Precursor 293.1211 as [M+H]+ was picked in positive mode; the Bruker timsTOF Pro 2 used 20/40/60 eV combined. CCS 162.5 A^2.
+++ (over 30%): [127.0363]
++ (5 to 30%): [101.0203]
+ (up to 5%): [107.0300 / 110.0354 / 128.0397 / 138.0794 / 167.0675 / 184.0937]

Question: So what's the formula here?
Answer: C14H14F2N4O
Question: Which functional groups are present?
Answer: amide; benzene ring; aryl fluoride
Question: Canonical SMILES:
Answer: Fc1cc(F)ccc1CN(C(=O)c1n[nH]nc1C)C1CC1
